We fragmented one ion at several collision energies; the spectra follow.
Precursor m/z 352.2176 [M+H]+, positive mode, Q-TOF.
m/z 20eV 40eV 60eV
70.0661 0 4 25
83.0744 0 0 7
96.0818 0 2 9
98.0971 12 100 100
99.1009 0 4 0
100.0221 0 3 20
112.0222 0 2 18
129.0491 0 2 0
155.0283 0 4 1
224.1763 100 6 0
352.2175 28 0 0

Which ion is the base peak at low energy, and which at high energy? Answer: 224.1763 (C12H22N3O+) and 98.0971 (C6H12N+), respectively.
1. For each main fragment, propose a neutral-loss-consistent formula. 224.1763 C12H22N3O+, 112.0222 C5H6NS+, 100.0221 C4H6NS+, 98.0971 C6H12N+, 70.0661 C4H8N+
2. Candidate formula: C17H29N5OS
3. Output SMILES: CN1CCC(N2CCC(NC(=O)NCCc3nccs3)CC2)CC1
